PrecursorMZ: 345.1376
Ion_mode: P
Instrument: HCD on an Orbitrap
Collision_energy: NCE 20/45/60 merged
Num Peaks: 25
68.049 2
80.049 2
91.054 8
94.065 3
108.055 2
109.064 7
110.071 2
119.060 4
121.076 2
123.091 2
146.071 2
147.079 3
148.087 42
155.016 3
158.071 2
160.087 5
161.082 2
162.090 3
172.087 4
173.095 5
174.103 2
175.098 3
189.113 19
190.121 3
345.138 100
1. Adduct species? [M+H]+
2. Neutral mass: 344.1307
3. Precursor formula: C17H21N4O2S+
4. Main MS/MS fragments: 190.121 C10H14N4+; 189.113 C10H13N4+; 175.098 C9H11N4+; 173.095 C10H11N3+; 172.087 C10H10N3+; 160.087 C9H10N3+; 148.087 C8H10N3+; 91.054 C7H7+
5. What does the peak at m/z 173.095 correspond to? C10H11N3+
6. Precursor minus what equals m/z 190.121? C7H7O2S
7. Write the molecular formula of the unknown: C17H20N4O2S
8. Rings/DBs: 10
9. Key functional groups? sulfonamide; benzene ring; pyrazole; pyrimidine
10. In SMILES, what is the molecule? Cc1cccc(S(=O)(=O)NCCCc2cnc3cc(C)nn3c2)c1
